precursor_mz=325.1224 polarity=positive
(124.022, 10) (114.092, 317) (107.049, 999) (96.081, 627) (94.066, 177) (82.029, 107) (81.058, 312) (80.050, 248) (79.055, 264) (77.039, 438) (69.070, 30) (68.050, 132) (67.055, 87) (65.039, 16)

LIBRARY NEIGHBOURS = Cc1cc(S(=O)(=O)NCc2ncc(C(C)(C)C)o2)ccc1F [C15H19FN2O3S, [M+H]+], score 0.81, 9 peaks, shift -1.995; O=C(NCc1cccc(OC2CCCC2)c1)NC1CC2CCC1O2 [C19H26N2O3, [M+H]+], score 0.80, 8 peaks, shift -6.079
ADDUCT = [M+H]+
FORMULA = C15H20N2O4S
FRAGMENTS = 107.049 C7H7O+; 96.081 C6H10N+; 77.039 C6H5+
DIAGNOSTIC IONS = 77.039 = phenyl
SMILES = CS(=O)(=O)c1ccc(CNC(=O)N2CC3CCC(C2)O3)cc1
INSTRUMENT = Bruker timsTOF Pro 2
COLLISION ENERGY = 60 eV
CCS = 182.4
